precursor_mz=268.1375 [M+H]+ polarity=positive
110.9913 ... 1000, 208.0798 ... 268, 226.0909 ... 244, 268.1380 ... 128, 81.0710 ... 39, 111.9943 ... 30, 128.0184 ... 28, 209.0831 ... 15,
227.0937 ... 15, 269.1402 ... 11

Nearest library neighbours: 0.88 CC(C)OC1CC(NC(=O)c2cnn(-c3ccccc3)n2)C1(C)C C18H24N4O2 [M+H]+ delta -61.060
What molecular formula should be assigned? C14H21NO2S
Which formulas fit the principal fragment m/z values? 226.0909 C11H16NO2S+; 208.0798 C11H14NOS+; 110.9913 C5H3OS+
Losses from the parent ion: C3H6 (propene) to 226.0909
rdbe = 5
Proposed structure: CC(C)OC1CC(NC(=O)c2ccsc2)C1(C)C
Instrument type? Bruker timsTOF Pro 2
Energy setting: 20 eV
CCS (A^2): 248.3
